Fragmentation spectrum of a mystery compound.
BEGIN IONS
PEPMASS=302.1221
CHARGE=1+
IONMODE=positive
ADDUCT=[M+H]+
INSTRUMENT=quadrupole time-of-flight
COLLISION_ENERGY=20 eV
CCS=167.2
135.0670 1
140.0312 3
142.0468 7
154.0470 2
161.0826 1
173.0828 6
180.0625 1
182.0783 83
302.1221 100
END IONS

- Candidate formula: C15H13F2N5
- Annotation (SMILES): N#Cc1nccnc1NC1CCN(c2ccc(F)cc2F)C1
- Best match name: 3-{[1-(2,4-difluorophenyl)pyrrolidin-3-yl]amino}pyrazine-2-carbonitrile
